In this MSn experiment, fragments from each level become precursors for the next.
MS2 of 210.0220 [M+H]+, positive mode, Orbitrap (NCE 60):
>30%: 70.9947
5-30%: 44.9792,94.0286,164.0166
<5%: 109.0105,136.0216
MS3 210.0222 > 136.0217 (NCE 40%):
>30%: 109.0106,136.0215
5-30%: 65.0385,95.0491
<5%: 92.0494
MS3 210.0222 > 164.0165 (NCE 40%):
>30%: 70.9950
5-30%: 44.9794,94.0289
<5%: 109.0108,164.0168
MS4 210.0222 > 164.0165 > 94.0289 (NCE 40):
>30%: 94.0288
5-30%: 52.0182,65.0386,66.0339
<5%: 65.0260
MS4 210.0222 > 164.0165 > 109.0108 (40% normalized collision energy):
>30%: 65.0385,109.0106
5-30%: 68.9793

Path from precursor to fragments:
C9H8NO3S+ -(C2H2O3)-> C7H6NS+
C9H8NO3S+ -(CH2O2)-> C8H6NOS+ -(C2HNO)-> C6H5S+
Molecular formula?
C9H7NO3S
Annotation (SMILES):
O=C(O)Cc1csc(-c2ccco2)n1
